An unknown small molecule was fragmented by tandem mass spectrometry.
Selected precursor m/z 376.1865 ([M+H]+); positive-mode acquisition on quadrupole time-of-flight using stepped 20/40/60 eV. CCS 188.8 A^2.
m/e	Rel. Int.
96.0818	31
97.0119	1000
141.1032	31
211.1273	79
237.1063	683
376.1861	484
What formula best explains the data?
C20H26FN3OS
Annotated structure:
O=C(NCCc1ccccc1F)NCC1CCCN(Cc2cccs2)C1
So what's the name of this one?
3-[2-(2-fluorophenyl)ethyl]-1-({1-[(thiophen-2-yl)methyl]piperidin-3-yl}methyl)urea
